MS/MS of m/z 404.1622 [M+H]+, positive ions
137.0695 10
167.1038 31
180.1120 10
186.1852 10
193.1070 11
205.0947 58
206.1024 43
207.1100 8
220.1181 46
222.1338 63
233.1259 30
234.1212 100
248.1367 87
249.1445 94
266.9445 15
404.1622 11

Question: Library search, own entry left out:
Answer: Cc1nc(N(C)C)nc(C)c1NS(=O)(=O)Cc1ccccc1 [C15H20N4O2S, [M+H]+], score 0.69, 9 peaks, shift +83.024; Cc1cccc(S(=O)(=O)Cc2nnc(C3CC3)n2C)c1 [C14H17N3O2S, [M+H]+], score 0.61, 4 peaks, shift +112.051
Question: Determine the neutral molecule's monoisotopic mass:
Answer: 403.1539
Question: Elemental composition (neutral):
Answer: C16H21N9O2S
Question: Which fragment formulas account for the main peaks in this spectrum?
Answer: 248.1367 C9H14N9+; 234.1212 C8H12N9+; 233.1259 C9H13N8+; 207.1100 C7H11N8+; 205.0947 C7H9N8+
Question: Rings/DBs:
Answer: 11
Question: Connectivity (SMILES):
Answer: Cc1ccc(S(=O)(=O)N(c2nc(N(C)C)nc(N(C)C)n2)n2cnnc2)cc1
Question: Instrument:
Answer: Orbitrap ID-X
Question: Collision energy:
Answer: NCE 30
